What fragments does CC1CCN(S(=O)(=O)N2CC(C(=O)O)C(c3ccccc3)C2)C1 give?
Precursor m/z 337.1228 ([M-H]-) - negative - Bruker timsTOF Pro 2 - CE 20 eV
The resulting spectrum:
- 117.071 0.367 (C9H9-)
- 163.055 0.080 (C5H11N2O2S-)
- 293.133 0.726 (C15H21N2O2S-)
- 337.123 1.000 (C16H21N2O4S-)
